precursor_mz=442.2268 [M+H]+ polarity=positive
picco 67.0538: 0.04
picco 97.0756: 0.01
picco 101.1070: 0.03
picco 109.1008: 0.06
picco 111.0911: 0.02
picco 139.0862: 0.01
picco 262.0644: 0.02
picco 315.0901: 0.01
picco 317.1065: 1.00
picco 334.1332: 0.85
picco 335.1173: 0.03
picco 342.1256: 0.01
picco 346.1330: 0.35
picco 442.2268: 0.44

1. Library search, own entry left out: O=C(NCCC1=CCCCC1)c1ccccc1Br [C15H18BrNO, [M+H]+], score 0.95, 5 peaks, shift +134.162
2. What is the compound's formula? C23H31N5O2S
3. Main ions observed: 346.1330 C16H20N5O2S+; 334.1332 C15H20N5O2S+; 317.1065 C15H17N4O2S+; 109.1008 C8H13+; 67.0538 C5H7+
4. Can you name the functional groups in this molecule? amide; tertiary amine; piperazine; thiophene; pyrazole
5. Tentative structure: C1CN(C)CCN1C(=O)c1cc(-c2cccs2)n(CC(=O)NCCC2=CCCCC2)n1
6. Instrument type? Orbitrap ID-X
7. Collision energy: NCE 30%
